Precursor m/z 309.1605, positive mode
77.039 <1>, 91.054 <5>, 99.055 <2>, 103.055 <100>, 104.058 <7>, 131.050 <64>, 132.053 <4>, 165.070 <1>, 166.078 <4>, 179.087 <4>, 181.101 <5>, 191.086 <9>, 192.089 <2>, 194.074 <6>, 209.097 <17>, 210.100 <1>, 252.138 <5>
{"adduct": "[M+H]+", "formula": "C19H20N2O2", "fragments": "209.097 C15H13O+, 131.050 C9H7O+, 103.055 C8H7+", "name": "4-[2-(2-phenylethyl)benzoyl]piperazin-2-one", "smiles": "O=C1CN(C(=O)c2ccccc2CCc2ccccc2)CCN1", "instrument": "Bruker timsTOF Pro 2", "collision_energy": "40 eV", "ccs": "169.5"}
